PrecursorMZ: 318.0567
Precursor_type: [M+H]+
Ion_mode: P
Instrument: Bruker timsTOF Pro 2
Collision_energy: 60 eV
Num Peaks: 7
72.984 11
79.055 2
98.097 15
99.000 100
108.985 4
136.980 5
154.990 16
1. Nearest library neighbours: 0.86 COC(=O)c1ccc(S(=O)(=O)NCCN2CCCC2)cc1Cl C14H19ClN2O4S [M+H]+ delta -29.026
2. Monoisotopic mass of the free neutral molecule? 317.0489
3. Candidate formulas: C13H16ClNO4S (+1.8 ppm), C12H5F2N7O2 (+6.8 ppm), C8H10F3N3O7 (+7.4 ppm), C12H13FNO6P (+9.4 ppm), C11H15ClF3NO2S (+9.5 ppm); 73 CHNOPSFCl formulas within 10 ppm
4. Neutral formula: C13H16ClNO4S
5. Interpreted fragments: 154.990 C7H4ClO2+; 136.980 C7H2ClO+; 108.985 C6H2Cl+; 98.097 C6H12N+
6. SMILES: CC1(C)CCN(S(=O)(=O)c2ccc(C(=O)O)c(Cl)c2)C1
